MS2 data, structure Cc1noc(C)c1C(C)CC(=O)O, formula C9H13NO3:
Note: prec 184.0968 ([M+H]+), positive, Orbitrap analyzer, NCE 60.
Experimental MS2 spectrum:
strong (>30%): 42.0336 43.0177 [C2H3O+]
medium (5-30%): 41.0384 [C3H5+] 55.0539 [C4H7+] 79.0538 80.0491 [C5H6N+] 81.0569 [C5H7N+] 82.0647 [C5H8N+] 95.0487 [C6H7O+] 96.0804 [C6H10N+] 110.0597 [C6H8NO+]
weak (<5%): 53.0383 [C4H5+] 67.0412 [C4H5N+] 68.0491 [C4H6N+] 69.0331 [C4H5O+] 77.0382 83.0487 94.0647 [C6H8N+] 124.0753 [C7H10NO+]
